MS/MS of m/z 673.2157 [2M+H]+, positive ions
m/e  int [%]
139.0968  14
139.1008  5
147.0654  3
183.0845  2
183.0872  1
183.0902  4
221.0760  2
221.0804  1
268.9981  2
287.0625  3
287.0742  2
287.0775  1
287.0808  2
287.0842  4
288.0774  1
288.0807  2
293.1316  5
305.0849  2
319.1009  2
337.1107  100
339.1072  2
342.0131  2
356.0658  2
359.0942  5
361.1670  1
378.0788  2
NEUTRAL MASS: 336.1045
FORMULA: C12H15F3N4O4
FRAGMENTS: 139.0968 C6H11N4+
GROUPS: carboxylic acid; amide; methoxy; trifluoromethyl
SMILES: COC(CC(=O)N1Cc2nnc(C)n2CC1C(=O)O)C(F)(F)F
NAME: 3-methyl-7-(4,4,4-trifluoro-3-methoxybutanoyl)-5H,6H,7H,8H-[1,2,4]triazolo[4,3-a]pyrazine-6-carboxylic acid
INSTRUMENT: Bruker timsTOF Pro 2
COLLISION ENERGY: 40 eV
CCS: 241.9
